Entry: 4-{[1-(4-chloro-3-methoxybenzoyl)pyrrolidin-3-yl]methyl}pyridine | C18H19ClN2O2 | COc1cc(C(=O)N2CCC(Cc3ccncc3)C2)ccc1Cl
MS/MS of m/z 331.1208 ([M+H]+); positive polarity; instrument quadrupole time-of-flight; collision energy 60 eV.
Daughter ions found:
75.0240 8 C6H3+
77.0396 58 C6H5+
91.0551 10 C7H7+
92.0503 8 C6H6N+
93.0579 35 C6H7N+
106.0659 25 C7H8N+
111.0006 78 C6H4Cl+
113.0162 15 C6H6Cl+
117.0585 35 C8H7N+
118.0658 45 C8H8N+
125.9874 99 C6H3ClO+
130.0662 84 C9H8N+
132.0818 23 C9H10N+
141.0110 94 C7H6ClO+
144.0819 40 C10H10N+
146.0971 14 C10H12N+
154.9902 25 C7H4ClO2+
161.1078 8 C10H13N2+
169.0056 100 C8H6ClO2+
169.0177 13
Collision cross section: 184.1
